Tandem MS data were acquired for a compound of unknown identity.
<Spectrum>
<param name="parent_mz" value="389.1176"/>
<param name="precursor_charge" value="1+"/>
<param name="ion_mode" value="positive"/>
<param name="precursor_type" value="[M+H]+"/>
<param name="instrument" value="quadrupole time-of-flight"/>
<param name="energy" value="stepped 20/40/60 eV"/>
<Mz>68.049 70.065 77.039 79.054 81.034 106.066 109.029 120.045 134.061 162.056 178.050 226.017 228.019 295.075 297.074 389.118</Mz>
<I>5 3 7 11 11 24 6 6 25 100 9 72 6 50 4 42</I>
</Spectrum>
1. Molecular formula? C19H20N2O5S
2. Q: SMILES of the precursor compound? O=C1NCCOc2ccc(S(=O)(=O)N3CCC(Oc4ccccc4)C3)cc21
